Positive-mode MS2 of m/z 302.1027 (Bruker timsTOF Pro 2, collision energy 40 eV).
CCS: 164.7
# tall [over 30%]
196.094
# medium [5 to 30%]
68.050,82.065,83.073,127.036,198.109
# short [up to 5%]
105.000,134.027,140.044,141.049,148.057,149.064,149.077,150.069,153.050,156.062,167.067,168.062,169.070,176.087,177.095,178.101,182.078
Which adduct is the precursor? [M+H]+
What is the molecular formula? C14H17F2NO2S
What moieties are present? sulfonamide, benzene ring, piperidine, aryl fluoride
Report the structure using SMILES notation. O=S(=O)(C1CC1)N1CCC(c2c(F)cccc2F)CC1
